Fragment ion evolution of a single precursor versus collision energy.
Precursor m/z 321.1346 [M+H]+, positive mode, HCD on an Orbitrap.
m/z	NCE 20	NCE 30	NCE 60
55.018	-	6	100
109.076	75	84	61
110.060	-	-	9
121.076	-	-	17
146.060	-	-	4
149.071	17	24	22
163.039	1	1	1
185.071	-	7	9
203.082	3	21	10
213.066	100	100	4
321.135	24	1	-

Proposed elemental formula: C18H16N4O2
Predicted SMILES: c1ccccc1-c1cc(=O)n(CC(=O)Nc2ncccc2C)cn1
